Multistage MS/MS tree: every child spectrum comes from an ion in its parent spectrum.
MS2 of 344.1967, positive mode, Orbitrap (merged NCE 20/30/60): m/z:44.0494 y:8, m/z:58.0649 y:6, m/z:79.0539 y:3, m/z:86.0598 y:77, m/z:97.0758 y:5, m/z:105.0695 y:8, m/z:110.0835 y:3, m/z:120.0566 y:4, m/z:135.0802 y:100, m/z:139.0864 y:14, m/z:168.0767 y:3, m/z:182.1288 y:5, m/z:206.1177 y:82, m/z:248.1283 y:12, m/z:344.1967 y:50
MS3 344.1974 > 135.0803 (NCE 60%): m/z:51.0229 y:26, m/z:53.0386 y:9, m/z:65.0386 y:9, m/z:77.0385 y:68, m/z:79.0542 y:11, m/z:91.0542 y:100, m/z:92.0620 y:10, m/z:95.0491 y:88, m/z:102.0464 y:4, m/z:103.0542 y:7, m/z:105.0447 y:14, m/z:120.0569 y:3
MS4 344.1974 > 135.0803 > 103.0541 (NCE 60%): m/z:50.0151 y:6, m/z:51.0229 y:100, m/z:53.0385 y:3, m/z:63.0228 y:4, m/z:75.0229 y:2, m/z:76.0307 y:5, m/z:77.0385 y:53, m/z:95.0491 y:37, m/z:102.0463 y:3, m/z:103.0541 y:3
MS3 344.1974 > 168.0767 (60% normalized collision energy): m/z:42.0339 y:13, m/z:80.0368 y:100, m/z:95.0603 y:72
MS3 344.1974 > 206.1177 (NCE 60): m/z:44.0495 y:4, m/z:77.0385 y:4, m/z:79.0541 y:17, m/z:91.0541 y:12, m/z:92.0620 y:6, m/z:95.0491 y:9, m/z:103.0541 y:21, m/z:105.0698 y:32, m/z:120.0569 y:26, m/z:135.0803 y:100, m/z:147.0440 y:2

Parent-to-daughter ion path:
C19H26N3O3+ -(C10H15N3O2)-> C9H11O+ -(CH4O)-> C8H7+
C19H26N3O3+ -(C7H10N2O)-> C12H16NO2+
Which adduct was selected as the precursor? [M+H]+. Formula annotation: C19H25N3O3. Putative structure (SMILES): COc1cc(CC(=O)N2CCOCC2c2c(C)n[nH]c2C)ccc1C. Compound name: 1-[3-(3,5-dimethyl-1H-pyrazol-4-yl)morpholin-4-yl]-2-(3-methoxy-4-methylphenyl)ethan-1-one.
